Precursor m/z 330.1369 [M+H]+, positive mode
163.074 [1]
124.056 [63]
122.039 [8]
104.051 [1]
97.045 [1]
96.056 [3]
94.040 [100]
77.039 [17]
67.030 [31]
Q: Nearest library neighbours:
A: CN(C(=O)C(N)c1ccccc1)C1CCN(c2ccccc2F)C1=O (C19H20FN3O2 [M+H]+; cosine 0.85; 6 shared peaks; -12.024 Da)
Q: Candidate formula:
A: C16H16FN5O2
Q: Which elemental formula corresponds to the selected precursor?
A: C16H17FN5O2+
Q: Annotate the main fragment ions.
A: 124.056 C7H7FN+; 122.039 C7H5FN+; 96.056 C4H6N3+; 94.040 C4H4N3+; 77.039 C6H5+
Q: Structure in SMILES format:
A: c1(N)nccnc1C(=O)N(C)C1CCN(c2ccccc2F)C1=O
Q: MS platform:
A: Bruker timsTOF Pro 2
Q: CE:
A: 60 eV
Q: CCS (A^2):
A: 173.2
